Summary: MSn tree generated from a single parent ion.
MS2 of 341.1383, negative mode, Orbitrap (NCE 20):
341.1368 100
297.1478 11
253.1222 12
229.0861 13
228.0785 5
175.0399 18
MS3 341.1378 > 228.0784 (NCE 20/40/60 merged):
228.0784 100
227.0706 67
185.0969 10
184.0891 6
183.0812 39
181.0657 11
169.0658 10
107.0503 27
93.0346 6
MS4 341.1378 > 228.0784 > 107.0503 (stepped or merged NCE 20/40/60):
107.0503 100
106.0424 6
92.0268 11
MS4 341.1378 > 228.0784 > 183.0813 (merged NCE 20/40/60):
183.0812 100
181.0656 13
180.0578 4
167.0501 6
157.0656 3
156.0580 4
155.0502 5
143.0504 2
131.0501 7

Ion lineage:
C20H21O5- -(C6H9O2)-> C14H12O3- -(C7H5O2)-> C7H7O-
C20H21O5- -(C6H9O2)-> C14H12O3- -(CHO2)-> C13H11O-
ADDUCT: [M-H]-
FORMULA: C20H22O5
CLASS: Phenylpropanoids and polyketides > Coumarins and derivatives > Hydroxycoumarins
SMILES: C=CC(C)(CC1CC(C)C(=O)O1)c1c(O)c2c(C)cccc2oc1=O
